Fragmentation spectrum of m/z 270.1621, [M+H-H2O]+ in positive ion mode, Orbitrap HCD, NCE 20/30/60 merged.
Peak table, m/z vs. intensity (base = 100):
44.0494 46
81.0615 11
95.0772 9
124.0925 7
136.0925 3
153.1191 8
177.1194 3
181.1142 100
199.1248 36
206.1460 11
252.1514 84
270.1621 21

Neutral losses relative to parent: H2O (water) to 252.1514. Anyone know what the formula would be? C11H22BN3O5. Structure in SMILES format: CC(N)C(=O)N1CC(CCCB(O)O)C(N)(C(=O)O)C1. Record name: Numidargistat.
